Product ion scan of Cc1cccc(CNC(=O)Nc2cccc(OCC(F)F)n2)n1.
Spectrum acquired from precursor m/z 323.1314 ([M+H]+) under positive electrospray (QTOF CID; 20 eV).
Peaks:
- 106.0659: 4%
- 123.0927: 76%
- 149.0720: 12%
- 175.0686: 7% C7H9F2N2O+
- 201.0479: 100% C8H7F2N2O2+
- 323.1320: 19% C15H17F2N4O2+
CCS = 168.4
